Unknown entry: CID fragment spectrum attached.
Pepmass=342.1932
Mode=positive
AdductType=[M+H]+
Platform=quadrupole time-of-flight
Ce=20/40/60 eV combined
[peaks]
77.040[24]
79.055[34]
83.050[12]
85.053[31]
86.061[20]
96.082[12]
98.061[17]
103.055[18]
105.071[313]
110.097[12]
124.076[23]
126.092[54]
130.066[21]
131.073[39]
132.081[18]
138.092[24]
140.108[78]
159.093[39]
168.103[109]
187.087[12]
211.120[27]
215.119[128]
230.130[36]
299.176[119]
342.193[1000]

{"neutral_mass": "341.1852", "diagnostic_ions": "77.040 = phenyl", "formula": "C18H23N5O2", "smiles": "Cc1ccccc1Cc1nnn(CC(=O)N2CCOCC2C2CC2)n1"}
